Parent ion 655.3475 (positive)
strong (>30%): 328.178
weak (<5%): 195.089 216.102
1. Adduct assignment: [2M+H]+
2. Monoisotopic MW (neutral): 327.1695
3. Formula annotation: C17H21N5O2
4. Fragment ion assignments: 328.178 C17H22N5O2+
5. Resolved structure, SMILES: N1(c2cccc(C)c2C)CC(C(=O)Nc2nnn(C)c2C)CC1=O
6. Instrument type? Bruker timsTOF Pro 2
7. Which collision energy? 20 eV
8. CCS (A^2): 245.7
